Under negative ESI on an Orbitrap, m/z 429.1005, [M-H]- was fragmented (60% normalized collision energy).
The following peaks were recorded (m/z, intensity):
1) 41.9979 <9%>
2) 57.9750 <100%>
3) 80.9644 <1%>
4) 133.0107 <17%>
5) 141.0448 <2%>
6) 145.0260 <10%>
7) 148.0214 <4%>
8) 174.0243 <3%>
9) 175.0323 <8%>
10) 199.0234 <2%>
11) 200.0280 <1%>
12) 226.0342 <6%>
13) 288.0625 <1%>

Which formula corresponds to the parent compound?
C21H17F3N4OS
Class-specific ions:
41.9979 = cyanate
Groups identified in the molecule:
amide, benzene ring, imidazole, trifluoromethyl
What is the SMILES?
CCc1nn2c(CNC(=O)c3ccc(C(F)(F)F)cc3)c(-c3ccccc3)nc2s1
Name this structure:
N-({2-ETHYL-6-PHENYLIMIDAZO[2,1-B][1,3,4]THIADIAZOL-5-YL}METHYL)-4-(TRIFLUOROMETHYL)BENZAMIDE
